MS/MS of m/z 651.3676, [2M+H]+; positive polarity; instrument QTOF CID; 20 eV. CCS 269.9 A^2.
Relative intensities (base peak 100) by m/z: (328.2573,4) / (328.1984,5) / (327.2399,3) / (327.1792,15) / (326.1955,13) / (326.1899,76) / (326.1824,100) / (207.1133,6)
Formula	C19H23N3O2
Smiles	O=C(c1ccc(=O)n(C)c1)N1Cc2ccccc2N(C)CC1CC
